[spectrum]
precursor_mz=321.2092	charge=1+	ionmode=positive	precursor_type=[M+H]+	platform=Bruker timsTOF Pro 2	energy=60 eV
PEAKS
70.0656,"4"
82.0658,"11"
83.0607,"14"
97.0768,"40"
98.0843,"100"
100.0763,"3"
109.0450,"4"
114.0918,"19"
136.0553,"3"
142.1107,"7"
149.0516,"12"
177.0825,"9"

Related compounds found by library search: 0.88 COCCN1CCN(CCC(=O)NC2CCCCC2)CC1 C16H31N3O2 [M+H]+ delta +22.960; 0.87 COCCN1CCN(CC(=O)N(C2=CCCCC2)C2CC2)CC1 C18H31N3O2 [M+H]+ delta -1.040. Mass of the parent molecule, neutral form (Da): 320.2012. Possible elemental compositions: C17H25FN4O (+2.1 ppm), C20H24N4 (+5.7 ppm), C16H29FO5 (+6.3 ppm), C12H28N6O2S (+7.7 ppm), C14H29FN4OS (-8.4 ppm); 16 CHNOPSFCl formulas within 10 ppm. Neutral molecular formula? C17H25FN4O. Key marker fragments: 109.0450 = fluorobenzyl. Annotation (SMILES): CCn1c(CN2CCN(CCOC)CC2)nc2cc(F)ccc21. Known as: 1-ethyl-5-fluoro-2-{[4-(2-methoxyethyl)piperazin-1-yl]methyl}-1H-1,3-benzodiazole.
